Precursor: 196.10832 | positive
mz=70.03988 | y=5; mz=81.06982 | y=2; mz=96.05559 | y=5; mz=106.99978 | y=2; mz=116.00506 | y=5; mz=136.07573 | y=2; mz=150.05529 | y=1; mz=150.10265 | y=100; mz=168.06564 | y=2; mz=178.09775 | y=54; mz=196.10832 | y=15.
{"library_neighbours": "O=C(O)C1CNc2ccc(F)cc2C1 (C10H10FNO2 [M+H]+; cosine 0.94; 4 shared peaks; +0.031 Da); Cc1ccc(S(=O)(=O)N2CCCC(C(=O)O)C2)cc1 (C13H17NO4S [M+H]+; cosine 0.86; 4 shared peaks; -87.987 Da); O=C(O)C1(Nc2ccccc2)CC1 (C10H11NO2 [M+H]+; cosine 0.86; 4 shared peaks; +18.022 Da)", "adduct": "[M+H]+", "formula": "C9H13N3O2", "neutral_losses": "H2O (water) to 178.09775; CH2O2 (formic acid (or H2O + CO)) to 150.10265", "smiles": "O=C(O)C1CCC(c2ncn[nH]2)CC1", "instrument": "Orbitrap ID-X", "collision_energy": "NCE 30%"}
